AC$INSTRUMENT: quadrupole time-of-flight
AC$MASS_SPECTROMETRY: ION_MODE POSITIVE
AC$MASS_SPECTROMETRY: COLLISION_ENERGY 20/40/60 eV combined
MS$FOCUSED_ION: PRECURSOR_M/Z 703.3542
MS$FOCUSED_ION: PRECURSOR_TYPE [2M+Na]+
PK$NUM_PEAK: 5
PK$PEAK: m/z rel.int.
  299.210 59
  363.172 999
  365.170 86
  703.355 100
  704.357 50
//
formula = C17H28N2O3S
precursor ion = C34H56N4NaO6S2+
smiles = CC1(C)C2CCC13CS(=O)(=O)N(CC(=O)N1CCCCC1)C3C2
